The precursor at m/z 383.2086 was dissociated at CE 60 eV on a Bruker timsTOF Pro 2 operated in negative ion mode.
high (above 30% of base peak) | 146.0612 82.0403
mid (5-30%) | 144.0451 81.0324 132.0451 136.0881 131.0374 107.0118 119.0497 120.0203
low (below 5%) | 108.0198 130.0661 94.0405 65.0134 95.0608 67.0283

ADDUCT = [M-H]-
FORMULA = C21H28N4O3
FRAGMENTS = 146.0612 C9H8NO-, 144.0451 C9H6NO-, 136.0881 C7H10N3-, 132.0451 C8H6NO-, 82.0403 C3H4N3-
RDBE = 10
GROUPS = urea; benzene ring; pyrazole
SMILES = CCCOc1ccc2c(c1)CCN(C(=O)Nc1ccnn1CC1CCOC1)C2
